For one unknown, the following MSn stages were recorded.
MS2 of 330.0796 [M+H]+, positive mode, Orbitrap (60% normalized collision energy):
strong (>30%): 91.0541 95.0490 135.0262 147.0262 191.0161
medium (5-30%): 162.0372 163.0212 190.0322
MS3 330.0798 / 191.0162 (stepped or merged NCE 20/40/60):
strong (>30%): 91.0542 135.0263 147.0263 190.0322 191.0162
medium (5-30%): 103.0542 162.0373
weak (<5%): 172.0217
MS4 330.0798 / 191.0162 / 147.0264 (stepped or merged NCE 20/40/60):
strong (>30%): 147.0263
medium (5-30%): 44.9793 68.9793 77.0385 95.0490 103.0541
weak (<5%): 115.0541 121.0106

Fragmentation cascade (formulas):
C17H16NO4S+, minus C7H9NO2 gives C10H7O2S+, minus CO2 gives C9H7S+
Question: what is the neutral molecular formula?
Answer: C17H15NO4S
Question: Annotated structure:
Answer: c1(C(=O)O)sc2ccccc2c1CNC(=O)Cc1ccc(C)o1
